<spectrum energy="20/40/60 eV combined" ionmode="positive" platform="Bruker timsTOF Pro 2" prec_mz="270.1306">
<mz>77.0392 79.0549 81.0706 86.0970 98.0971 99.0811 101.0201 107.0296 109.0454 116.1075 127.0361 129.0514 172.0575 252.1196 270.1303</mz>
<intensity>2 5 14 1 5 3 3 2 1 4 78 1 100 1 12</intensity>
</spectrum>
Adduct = [M+H]+
Formula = C14H17F2NO2
Groups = amide; alcohol; benzene ring; aryl fluoride
Smiles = O=C(Cc1cccc(F)c1F)NC(C)(CO)C1CC1
